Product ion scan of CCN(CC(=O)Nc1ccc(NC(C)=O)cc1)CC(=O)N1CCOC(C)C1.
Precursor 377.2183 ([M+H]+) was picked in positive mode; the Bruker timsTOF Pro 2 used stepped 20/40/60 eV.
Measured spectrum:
M/Z:
72.081 114.092 121.076 122.060 149.071 163.087 199.145 248.140 377.218
Int.:
17 46 14 4 2 59 100 32 29
Ion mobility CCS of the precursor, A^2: 200.6
